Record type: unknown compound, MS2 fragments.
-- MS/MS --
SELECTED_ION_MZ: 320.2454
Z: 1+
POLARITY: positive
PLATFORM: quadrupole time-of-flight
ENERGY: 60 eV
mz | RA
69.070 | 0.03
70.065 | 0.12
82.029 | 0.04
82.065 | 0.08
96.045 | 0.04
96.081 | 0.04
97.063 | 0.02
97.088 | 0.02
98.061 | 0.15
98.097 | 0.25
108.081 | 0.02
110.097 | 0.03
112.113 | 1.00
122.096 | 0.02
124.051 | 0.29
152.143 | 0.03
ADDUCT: [M+H]+
FORMULA: C17H29N5O
GROUPS: amide, tertiary amine, piperidine
SMILES: CC1CCN(CC2CCCN(C(=O)Cc3cnnn3C)C2)CC1
